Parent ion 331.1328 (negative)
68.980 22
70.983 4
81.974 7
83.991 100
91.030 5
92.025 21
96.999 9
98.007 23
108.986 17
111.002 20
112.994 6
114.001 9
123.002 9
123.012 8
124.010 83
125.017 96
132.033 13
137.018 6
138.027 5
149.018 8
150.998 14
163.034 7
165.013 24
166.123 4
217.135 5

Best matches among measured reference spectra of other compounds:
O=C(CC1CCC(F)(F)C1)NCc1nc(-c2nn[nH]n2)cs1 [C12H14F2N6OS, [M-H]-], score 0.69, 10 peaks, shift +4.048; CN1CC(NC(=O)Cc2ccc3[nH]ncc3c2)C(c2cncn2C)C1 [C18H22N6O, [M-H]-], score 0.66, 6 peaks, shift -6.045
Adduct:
[M-H]-
Candidate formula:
C15H20N6OS
Parent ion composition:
C15H19N6OS-
Propose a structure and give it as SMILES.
CC(C)=CC1C(C(=O)NCc2nc(-c3nn[nH]n3)cs2)C1(C)C
Which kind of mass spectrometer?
Bruker timsTOF Pro 2
Energy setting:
40 eV
Collision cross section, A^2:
202.3
